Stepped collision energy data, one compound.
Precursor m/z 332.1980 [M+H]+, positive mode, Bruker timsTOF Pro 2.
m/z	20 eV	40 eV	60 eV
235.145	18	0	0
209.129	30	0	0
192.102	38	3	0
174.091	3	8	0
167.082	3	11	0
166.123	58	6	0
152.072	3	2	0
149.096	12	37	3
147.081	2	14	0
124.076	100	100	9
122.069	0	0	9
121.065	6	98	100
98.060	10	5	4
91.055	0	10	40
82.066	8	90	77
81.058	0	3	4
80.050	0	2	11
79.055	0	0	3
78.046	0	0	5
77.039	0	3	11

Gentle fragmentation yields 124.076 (C7H10NO+) as the main ion, while stronger fragmentation makes 121.065 (C8H9O+) the main ion.
{"formula": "C18H25N3O3", "smiles": "COc1cccc(CCCNC(=O)NC(C)c2c(C)noc2C)c1", "name": "3-[1-(3,5-dimethyl-1,2-oxazol-4-yl)ethyl]-1-[3-(3-methoxyphenyl)propyl]urea"}
